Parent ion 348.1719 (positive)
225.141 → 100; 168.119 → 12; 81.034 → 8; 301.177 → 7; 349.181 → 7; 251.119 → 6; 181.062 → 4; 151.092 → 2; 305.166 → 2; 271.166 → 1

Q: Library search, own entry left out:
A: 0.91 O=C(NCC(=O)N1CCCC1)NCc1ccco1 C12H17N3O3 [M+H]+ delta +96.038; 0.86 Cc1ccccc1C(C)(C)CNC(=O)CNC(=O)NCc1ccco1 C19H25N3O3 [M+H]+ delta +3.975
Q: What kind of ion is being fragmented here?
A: [M+H]+
Q: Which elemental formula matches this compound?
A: C18H22FN3O3
Q: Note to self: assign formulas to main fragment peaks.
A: 225.141 C12H18FN2O+, 168.119 C10H15FN+, 81.034 C5H5O+
Q: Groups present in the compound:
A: amide, urea, benzene ring, furan, aryl fluoride
Q: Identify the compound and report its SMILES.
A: CC(C)(CNC(=O)CNC(=O)NCc1ccco1)c1ccccc1F
Q: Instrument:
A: Bruker timsTOF Pro 2
Q: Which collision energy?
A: 20 eV
Q: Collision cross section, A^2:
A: 184.2
